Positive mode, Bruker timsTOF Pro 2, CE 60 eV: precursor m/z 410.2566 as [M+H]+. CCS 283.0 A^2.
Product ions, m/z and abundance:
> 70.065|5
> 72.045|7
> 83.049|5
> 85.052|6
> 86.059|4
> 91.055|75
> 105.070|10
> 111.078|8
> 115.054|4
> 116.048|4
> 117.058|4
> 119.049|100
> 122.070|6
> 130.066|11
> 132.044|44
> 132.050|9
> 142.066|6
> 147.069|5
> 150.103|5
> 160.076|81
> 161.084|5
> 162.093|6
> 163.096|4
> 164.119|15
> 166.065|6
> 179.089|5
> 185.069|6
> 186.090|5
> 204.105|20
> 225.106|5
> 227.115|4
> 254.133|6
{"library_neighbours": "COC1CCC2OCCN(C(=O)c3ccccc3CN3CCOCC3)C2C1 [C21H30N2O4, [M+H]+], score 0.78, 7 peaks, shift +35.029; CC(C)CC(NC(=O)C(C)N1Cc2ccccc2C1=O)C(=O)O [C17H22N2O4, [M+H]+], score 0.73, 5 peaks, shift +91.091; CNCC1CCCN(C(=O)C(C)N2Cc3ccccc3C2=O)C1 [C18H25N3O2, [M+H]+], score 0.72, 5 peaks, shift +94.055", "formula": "C23H31N5O2", "groups": "amide; tertiary amine; benzene ring; morpholine", "smiles": "C1CN(C(=O)c2ccccc2CN2CCOCC2)C(C)c2nnc(C3CCCC3)n21"}
